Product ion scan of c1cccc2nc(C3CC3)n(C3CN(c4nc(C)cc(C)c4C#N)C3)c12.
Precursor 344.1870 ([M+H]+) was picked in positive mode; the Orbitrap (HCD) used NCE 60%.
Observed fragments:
149.0706   100 / 131.0600   39 <C8H7N2+> / 186.1024   23 <C11H12N3+> / 104.0491   16 <C7H6N+> / 158.0709   9 <C9H8N3+> / 171.0790   6 <C10H9N3+> / 169.0758   3 <C11H9N2+> / 159.0915   3 <C10H11N2+> / 185.0943   2 <C11H11N3+> / 185.1079   2 <C12H13N2+>
